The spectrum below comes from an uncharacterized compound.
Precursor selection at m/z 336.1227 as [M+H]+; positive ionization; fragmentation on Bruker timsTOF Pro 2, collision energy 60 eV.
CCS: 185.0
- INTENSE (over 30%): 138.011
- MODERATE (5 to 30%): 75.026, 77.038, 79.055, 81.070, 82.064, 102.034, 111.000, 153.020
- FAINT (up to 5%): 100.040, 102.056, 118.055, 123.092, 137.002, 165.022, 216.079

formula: C15H18ClN5O2
smiles: CC1(C)CC(NC(=O)Cn2nnc(-c3ccc(Cl)cc3)n2)CO1
name: 2-[5-(4-chlorophenyl)-2H-1,2,3,4-tetrazol-2-yl]-N-(5,5-dimethyloxolan-3-yl)acetamide
